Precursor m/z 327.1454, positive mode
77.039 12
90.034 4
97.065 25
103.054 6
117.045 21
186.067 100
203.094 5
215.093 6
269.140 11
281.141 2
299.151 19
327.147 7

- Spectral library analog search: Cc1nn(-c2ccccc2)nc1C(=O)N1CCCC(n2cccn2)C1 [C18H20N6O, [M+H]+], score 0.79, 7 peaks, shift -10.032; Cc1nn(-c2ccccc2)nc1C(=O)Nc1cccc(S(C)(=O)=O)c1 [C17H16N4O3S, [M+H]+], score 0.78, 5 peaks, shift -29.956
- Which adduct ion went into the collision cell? [M+H-NH3]+
- Monoisotopic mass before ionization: 343.1644
- Possible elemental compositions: C17H21N5O3 (+0.7 ppm), C12H24F3N5OS (-2.0 ppm), C14H25ClF3N3O (+2.5 ppm); 43 CHNOPSFCl formulas within 10 ppm
- Give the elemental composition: C17H21N5O3
- In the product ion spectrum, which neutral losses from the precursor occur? CO (carbon monoxide) to 299.151
- Are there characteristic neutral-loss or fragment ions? 77.039 = phenyl
- What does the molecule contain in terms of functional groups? amide, benzene ring
- Structural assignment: Cc1nn(-c2ccccc2)nc1C(=O)NCC1(C(N)=O)CCOCC1
- Which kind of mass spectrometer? Bruker timsTOF Pro 2
- Energy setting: stepped 20/40/60 eV
- CCS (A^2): 180.8
